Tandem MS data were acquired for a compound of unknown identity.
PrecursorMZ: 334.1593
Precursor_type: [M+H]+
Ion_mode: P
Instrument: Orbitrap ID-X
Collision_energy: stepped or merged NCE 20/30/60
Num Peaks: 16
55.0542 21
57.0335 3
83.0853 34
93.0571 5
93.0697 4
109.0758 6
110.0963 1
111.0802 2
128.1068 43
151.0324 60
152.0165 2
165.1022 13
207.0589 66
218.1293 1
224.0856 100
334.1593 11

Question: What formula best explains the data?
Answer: C17H23N3O2S
Question: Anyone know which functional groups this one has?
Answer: amide, aniline nitrogen, benzene ring
Question: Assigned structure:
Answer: c1ccc(NC(=S)NC(=O)C2CCCCC2)cc1NC(=O)CC
